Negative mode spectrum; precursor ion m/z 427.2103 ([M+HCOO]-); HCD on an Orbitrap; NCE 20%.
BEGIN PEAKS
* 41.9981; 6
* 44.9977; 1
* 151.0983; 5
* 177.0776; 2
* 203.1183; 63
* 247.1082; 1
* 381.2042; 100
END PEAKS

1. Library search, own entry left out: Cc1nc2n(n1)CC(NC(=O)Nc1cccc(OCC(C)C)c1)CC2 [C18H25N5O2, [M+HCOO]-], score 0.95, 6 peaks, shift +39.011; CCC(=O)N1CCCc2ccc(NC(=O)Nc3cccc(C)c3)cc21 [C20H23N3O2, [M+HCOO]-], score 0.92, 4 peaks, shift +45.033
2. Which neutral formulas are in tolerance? C20H26N6O2 (+1.0 ppm), C12H30N8O4S (+2.7 ppm), C18H36FO3PS (+3.7 ppm), C15H26F4N6O (+4.4 ppm); 28 CHNOPSFCl formulas within 5 ppm
3. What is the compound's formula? C20H26N6O2
4. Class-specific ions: 41.9981 = cyanate
5. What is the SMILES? Cc1nnc2n1CC(NC(=O)Nc1cccc(CN3CCCCC3=O)c1)CC2
